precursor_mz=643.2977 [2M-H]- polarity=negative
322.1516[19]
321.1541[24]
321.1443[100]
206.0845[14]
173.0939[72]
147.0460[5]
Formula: C16H22N2O5
Fragments: 321.1443 C16H21N2O5-, 173.0939 C7H13N2O3-, 147.0460 C9H7O2-
Smiles: COc1ccc(CC(=O)N2CC(O)C(N(C)CC(=O)O)C2)cc1
Name: 2-{[(4R)-4-hydroxy-1-[2-(4-methoxyphenyl)acetyl]pyrrolidin-3-yl](methyl)amino}acetic acid
Instrument: Bruker timsTOF Pro 2
Collision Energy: 20/40/60 eV combined
Ccs: 244.6
